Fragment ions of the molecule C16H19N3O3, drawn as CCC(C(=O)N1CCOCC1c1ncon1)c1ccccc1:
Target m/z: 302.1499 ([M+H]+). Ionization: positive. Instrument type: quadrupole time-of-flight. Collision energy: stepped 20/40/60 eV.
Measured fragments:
s (above 30% of base peak): 91.054 119.086
m (5-30%): 86.060 156.077
